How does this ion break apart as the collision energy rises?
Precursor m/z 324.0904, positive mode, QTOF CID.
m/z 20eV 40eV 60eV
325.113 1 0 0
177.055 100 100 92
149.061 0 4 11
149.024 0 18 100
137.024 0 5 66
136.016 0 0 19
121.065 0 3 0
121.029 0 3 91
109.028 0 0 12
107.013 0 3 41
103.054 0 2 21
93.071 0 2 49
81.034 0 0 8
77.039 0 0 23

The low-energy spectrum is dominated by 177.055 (C10H9O3+), the high-energy spectrum by 149.024 (C8H5O3+).
ADDUCT: [M+H]+
FRAGMENTS: 177.055 C10H9O3+; 149.061 C9H9O2+; 149.024 C8H5O3+; 137.024 C7H5O3+; 121.029 C7H5O2+; 109.028 C6H5O2+; 107.013 C6H3O2+; 103.054 C8H7+
FORMULA: C15H17NO5S
SMILES: O=C(NC1(C(=O)O)CCSC1)c1ccc2c(c1)OCCCO2
NAME: 3-(3,4-dihydro-2H-1,5-benzodioxepine-7-amido)thiolane-3-carboxylic acid
